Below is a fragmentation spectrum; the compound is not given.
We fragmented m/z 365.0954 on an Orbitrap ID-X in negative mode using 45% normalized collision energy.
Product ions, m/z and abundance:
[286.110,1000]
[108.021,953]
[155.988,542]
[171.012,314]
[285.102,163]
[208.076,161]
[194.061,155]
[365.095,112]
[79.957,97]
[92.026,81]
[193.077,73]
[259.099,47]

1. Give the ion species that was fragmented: [M-H]-
2. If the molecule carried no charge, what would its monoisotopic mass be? 366.1038
3. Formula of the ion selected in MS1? C20H17N2O3S-
4. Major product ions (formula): 193.077 C13H9N2-, 171.012 C7H7O3S-, 155.988 C6H4O3S-, 92.026 C6H4O-, 79.957 O3S-
5. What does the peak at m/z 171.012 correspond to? C7H7O3S-
6. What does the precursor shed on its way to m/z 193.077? C7H8O3S
7. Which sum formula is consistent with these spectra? C20H18N2O3S
8. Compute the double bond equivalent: 13
9. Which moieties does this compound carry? methoxy; aniline nitrogen; sulfonamide; benzene ring; pyridine
10. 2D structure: COc1ccc(S(=O)(=O)Nc2ccccc2C=Cc2ccncc2)cc1
